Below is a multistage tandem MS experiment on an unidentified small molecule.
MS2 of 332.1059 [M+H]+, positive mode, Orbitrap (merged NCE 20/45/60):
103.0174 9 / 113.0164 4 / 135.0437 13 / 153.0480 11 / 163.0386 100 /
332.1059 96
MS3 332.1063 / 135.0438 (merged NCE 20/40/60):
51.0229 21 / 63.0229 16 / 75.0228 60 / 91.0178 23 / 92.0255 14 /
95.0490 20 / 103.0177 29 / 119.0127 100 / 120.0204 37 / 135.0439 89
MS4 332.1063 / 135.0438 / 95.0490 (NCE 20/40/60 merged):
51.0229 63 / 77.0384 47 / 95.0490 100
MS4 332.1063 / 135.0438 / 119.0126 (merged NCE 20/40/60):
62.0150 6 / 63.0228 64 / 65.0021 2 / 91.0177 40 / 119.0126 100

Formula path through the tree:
C16H18N3O3S+, minus C8H11N3OS gives C8H7O2+, minus C2O gives C6H7O+
C16H18N3O3S+, minus C8H11N3OS gives C8H7O2+, minus CH4 gives C7H3O2+
{"formula": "C16H17N3O3S", "smiles": "COC(=O)c1ccc(C(=O)NC2CCN(c3nccs3)C2)cc1"}
